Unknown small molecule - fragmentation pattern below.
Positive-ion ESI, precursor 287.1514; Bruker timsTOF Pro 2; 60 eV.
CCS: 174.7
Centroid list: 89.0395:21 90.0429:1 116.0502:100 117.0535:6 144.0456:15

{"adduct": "[M+H]+", "formula": "C15H18N4O2", "name": "2-[4-(1H-indole-6-carbonyl)piperazin-1-yl]acetamide", "smiles": "NC(=O)CN1CCN(C(=O)c2ccc3cc[nH]c3c2)CC1"}
